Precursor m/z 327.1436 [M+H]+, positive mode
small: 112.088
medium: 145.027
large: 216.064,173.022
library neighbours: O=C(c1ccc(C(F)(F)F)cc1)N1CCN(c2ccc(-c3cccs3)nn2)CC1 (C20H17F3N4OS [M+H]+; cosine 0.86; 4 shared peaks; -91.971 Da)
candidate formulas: C11H23ClN4O5 (+1.9 ppm), C15H17F3N4O (+2.7 ppm), C13H22N6S2 (+4.9 ppm); 47 CHNOPSFCl formulas within 10 ppm
formula: C15H17F3N4O
precursor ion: C15H18F3N4O+
fragments: 216.064 C10H9F3NO+; 173.022 C8H4F3O+; 145.027 C7H4F3+
smiles: CC(C)c1nncn1CCNC(=O)c1ccc(C(F)(F)F)cc1
instrument: Bruker timsTOF Pro 2
collision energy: 40 eV
ccs: 175.8
